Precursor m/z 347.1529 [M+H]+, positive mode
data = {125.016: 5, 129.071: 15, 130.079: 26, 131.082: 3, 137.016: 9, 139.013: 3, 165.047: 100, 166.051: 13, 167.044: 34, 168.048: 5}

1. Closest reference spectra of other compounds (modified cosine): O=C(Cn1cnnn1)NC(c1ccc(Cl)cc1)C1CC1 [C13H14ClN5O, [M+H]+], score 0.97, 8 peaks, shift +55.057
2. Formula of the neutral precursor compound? C19H23ClN2O2
3. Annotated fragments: 165.047 C10H10Cl+, 137.016 C8H6Cl+, 130.079 C10H10+, 129.071 C10H9+, 125.016 C7H6Cl+
4. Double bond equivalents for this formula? 9
5. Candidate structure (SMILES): O=C(NC1CC1)C1CCCN1C(=O)C1(c2cccc(Cl)c2)CCC1
6. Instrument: Bruker timsTOF Pro 2
7. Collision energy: 40 eV
8. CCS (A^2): 183.6
